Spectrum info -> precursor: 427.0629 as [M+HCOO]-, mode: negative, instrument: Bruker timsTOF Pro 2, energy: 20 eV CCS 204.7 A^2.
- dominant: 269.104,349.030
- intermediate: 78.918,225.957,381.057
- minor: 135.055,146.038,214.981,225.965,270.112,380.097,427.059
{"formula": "C15H19BrN4O3", "smiles": "CCc1noc(C)c1CNC(=O)NCc1cc(Br)cnc1OC"}
